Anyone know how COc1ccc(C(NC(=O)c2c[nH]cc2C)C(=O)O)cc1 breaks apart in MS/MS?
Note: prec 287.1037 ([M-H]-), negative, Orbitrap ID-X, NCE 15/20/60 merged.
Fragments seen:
80.050 = 96 / 120.045 = 5 / 243.114 = 100
